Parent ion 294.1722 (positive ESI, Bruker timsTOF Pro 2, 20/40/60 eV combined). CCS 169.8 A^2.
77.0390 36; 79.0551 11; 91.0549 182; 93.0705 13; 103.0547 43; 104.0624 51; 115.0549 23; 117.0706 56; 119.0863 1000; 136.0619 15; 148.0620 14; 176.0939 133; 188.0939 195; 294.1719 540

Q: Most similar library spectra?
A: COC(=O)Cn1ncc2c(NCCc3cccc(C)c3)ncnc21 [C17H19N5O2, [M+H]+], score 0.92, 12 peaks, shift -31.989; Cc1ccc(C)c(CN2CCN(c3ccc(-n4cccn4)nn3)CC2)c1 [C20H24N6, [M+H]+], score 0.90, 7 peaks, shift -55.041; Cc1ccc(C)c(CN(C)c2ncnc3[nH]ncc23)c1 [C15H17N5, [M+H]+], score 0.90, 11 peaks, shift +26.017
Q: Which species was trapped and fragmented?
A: [M+H]+
Q: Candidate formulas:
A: C17H19N5 (+3.0 ppm), C13H24FNO5 (+3.7 ppm), C12H25FN3O2P (-6.5 ppm), C14H25F2NOS (+8.3 ppm), C14H23N5S (-8.5 ppm); 15 CHNOPSFCl formulas within 10 ppm
Q: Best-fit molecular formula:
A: C17H19N5
Q: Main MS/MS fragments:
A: 188.0939 C9H10N5+, 119.0863 C9H11+, 91.0549 C7H7+
Q: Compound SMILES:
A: Cc1ccc(CNc2ncnc3c2ncn3C2CC2)c(C)c1
